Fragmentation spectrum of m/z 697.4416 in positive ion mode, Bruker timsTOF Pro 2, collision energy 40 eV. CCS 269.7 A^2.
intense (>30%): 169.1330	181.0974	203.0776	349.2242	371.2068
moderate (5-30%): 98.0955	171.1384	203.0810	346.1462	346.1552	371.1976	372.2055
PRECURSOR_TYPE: [2M+H]+. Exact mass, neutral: 348.2161. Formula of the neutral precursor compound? C18H28N4O3. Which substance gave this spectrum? 4-[(ethylcarbamoyl)amino]cyclohexyl 3-methyl-5H,6H,7H,8H-imidazo[1,5-a]pyridine-1-carboxylate. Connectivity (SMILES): CCNC(=O)NC1CCC(OC(=O)c2nc(C)n3c2CCCC3)CC1.
